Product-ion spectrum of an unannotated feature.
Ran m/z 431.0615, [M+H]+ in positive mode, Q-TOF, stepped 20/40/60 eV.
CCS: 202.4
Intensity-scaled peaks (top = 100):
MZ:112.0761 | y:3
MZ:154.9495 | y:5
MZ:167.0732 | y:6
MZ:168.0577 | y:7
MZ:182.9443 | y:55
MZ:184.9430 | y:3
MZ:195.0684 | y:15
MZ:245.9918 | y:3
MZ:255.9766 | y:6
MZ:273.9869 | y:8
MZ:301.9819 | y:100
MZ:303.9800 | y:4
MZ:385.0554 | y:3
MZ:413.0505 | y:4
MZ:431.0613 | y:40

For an [M+H]+ ion, the uncharged species has mass 431.0615 - 1.0073 = 430.0542 Da.
The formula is C20H19BrN2O4 (+3.3 ppm, RDBE 12).
Breaking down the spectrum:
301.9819 C14H9BrNO2+, loss of C6H11NO2
273.9869 C13H9BrNO+, loss of C7H11NO3
255.9766 C13H7BrN+, loss of C7H13NO4
195.0684 C13H9NO+, loss of C7H11BrNO3
182.9443 C7H4BrO+, loss of C13H16N2O3
168.0577 C12H8O+, loss of C8H12BrN2O3
167.0732 C12H9N+, loss of C8H11BrNO4
Note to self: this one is O=C(Nc1cccc(C(=O)N2CCC(C(=O)O)CC2)c1)c1cccc(Br)c1, C20H19BrN2O4.
